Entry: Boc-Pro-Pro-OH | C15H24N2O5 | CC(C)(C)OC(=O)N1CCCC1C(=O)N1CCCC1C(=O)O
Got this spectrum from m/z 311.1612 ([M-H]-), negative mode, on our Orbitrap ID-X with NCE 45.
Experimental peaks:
HIGH | 165.066 [C8H9N2O2-], 73.065 [C4H9O-], 57.034 [C3H5O-], 114.055 [C5H8NO2-], 193.097 [C10H13N2O2-], 211.108 [C10H15N2O3-]
MID | 124.040 [C6H6NO2-], 41.998 [CNO-]
